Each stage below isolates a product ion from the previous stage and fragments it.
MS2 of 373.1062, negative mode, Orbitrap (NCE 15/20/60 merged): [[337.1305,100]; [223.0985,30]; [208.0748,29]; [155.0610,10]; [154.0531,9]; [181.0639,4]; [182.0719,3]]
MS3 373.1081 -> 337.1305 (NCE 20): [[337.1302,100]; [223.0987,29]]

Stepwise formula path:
C18H18ClN4O3- -(ClH)-> C18H17N4O3-
1. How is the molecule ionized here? [M+Cl]-
2. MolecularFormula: C18H18N4O3
3. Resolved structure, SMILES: Cc1nn(-c2ccccc2)c2ncc(NC(=O)C3(O)CCOC3)cc12
